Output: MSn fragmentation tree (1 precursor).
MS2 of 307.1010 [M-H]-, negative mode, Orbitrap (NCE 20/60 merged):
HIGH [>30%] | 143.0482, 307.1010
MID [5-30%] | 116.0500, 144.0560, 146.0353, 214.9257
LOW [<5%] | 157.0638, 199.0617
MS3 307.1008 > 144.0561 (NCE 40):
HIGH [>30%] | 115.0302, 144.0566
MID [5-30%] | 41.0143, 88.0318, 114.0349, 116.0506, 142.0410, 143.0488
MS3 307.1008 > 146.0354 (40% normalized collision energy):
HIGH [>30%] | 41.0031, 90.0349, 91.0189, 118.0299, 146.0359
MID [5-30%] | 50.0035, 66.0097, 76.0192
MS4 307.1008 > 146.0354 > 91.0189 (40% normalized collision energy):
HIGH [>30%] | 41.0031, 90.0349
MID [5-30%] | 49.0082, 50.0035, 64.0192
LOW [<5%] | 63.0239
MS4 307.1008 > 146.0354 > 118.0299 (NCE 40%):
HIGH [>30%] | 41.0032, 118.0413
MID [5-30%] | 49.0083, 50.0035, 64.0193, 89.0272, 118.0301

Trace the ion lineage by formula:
C14H13F2N4O2- -(C6H7F2NO2)-> C8H6N3-
What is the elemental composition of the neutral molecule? C14H14F2N4O2. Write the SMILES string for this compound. c1cc(-c2ncn[nH]2)ccc1C(=O)N1CCOC(C(F)F)C1.
